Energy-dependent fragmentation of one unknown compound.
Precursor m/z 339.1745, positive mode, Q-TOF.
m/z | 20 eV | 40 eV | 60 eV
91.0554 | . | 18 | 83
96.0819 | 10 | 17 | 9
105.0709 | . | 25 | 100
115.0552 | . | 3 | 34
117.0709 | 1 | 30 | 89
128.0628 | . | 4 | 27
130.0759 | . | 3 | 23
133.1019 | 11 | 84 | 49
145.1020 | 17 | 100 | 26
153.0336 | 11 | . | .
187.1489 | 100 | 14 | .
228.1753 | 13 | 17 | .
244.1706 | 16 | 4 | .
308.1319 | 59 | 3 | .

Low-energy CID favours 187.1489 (C14H19+), whereas high-energy CID favours 105.0709 (C8H9+).
ADDUCT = [M+H]+
FRAGMENTS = 308.1319 C16H22NO3S+; 244.1706 C16H22NO+; 228.1753 C16H22N+; 187.1489 C14H19+; 145.1020 C11H13+; 133.1019 C10H13+; 130.0759 C10H10+; 128.0628 C10H8+
FORMULA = C17H26N2O3S
SMILES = O=S(=O)(CC(=O)N1CCCCC1c1ccc(C(C)C)cc1)NC
